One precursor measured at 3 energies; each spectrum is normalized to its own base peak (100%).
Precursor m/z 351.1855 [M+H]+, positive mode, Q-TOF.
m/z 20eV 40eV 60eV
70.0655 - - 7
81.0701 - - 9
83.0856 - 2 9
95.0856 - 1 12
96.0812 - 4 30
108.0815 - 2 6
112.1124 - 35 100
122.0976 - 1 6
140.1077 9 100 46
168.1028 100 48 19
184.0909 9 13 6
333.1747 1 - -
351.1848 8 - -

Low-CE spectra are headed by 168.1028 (C9H14NO2+); high-CE spectra are headed by 112.1124 (C7H14N+).
Fragments: 184.0909 C8H14N3S+; 168.1028 C9H14NO2+; 140.1077 C8H14NO+; 112.1124 C7H14N+; 96.0812 C6H10N+; 95.0856 C7H11+
Formula: C17H26N4O2S
Smiles: O=C(CN1CCCCCCC1=O)Nc1ncc(C2CCNCC2)s1
